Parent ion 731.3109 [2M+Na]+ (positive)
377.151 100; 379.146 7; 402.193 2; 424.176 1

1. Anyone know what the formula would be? C17H26N2O4S
2. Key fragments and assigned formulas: 377.151 C17H26N2NaO4S+
3. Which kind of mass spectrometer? Bruker timsTOF Pro 2
4. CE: 20/40/60 eV combined
5. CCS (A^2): 275.4
